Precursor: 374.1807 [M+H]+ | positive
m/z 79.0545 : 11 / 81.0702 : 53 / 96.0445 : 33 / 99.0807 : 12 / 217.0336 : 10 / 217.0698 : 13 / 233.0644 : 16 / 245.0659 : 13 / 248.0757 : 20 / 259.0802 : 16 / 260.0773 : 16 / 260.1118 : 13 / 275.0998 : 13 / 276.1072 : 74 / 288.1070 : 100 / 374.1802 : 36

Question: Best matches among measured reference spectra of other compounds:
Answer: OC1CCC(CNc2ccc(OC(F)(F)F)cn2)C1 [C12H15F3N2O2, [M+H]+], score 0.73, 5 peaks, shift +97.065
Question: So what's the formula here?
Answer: C16H22F3N5O2
Question: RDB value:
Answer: 7
Question: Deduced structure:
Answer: CCOc1cc(CN(C)CC2CCCCO2)nc2nc(C(F)(F)F)nn12
Question: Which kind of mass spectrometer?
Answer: Bruker timsTOF Pro 2
Question: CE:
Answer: 40 eV
Question: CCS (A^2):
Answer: 184.7
